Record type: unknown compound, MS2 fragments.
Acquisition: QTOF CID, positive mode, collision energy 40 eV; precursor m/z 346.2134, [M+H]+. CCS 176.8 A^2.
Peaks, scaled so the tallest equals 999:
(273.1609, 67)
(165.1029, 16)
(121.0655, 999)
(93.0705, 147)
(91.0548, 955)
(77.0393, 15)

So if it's [M+H]+, the molecule itself is 346.2134 - 1.0073 = 345.2061 Da.
Accurate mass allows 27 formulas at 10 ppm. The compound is C19H27N3O3 (+2.6 ppm, 8 rings plus double bonds).
Key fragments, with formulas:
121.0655 C8H9O+, loss of C11H19N3O2
93.0705 C7H9+, loss of C12H19N3O3
91.0548 C7H7+, loss of C12H21N3O3; benzyl/tropylium
Annotated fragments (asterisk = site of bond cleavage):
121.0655 *Cc1ccccc1OC
93.0705 *Cc1ccccc1*
91.0548 *Cc1ccccc1*
The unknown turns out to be 2-{[(2-methoxyphenyl)methyl]({[(2R,3S)-2-(1-methyl-1H-pyrazol-5-yl)oxolan-3-yl]methyl})amino}ethan-1-ol; its formula is C19H27N3O3 and its SMILES is COc1ccccc1CN(CCO)CC1CCOC1c1ccnn1C.
